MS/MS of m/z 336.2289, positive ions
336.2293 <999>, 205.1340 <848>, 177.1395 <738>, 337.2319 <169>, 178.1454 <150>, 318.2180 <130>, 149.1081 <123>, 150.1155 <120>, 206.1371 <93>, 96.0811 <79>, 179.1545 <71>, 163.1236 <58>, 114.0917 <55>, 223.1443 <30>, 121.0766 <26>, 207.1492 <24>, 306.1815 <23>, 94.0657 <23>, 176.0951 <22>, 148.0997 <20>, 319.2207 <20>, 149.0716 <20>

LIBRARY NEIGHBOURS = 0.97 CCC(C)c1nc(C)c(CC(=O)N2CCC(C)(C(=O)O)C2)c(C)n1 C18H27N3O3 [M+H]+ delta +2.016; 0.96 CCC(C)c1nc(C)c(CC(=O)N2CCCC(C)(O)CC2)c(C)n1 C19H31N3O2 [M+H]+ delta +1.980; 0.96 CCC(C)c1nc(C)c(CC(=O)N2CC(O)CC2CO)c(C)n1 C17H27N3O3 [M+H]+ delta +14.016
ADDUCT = [M+H]+
CANDIDATE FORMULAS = C18H29N3O3 (+2.2 ppm), C13H30ClN7O (+4.7 ppm), C11H26FN9O2 (+6.8 ppm), C18H32ClF2N (+7.4 ppm), C15H33N3O3S (-7.9 ppm); 16 CHNOPSFCl formulas within 10 ppm
FORMULA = C18H29N3O3
NEUTRAL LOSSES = H2O (water) to 318.2180
SMILES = CCC(C)c1nc(C)c(CC(=O)N2CCC(O)(CO)CC2)c(C)n1
INSTRUMENT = Bruker timsTOF Pro 2
COLLISION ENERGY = 40 eV
CCS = 190.8
